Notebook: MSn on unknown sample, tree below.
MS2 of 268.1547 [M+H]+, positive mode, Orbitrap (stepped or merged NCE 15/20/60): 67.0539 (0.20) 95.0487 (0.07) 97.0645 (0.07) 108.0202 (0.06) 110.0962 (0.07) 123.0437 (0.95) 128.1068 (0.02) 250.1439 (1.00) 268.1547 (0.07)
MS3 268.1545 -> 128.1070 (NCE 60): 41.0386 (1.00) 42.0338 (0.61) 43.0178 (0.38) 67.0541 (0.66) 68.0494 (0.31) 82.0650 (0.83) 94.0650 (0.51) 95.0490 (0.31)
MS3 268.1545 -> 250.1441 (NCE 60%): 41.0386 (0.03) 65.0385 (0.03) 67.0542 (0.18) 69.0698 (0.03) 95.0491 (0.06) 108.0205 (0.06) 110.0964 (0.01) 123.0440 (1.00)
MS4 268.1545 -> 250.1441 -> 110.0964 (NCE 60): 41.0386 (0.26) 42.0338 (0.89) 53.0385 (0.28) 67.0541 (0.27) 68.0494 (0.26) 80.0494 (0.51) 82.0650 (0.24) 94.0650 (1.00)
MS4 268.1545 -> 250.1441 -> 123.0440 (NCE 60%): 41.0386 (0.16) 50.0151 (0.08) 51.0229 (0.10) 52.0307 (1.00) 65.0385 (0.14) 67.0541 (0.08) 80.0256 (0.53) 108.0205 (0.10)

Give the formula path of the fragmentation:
C14H22NO4+ -(C7H8O3)-> C7H14NO+
C14H22NO4+ -(H2O)-> C14H20NO3+ -(C7H8O3)-> C7H12N+
C14H22NO4+ -(H2O)-> C14H20NO3+ -(C7H13NO)-> C7H7O2+
formula: C14H21NO4
smiles: C(N(C)C(=O)c1ccoc1CC)C1(O)CCOCC1
